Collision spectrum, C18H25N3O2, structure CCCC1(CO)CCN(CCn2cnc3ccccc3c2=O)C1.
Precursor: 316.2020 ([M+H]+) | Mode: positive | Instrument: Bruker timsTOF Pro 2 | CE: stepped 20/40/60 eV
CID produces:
Dominant [above 30% of base peak]: 129.0457, 173.0719, 316.2024
Intermediate [5-30%]: 102.0349, 170.1548
Minor [below 5%]: 175.0870
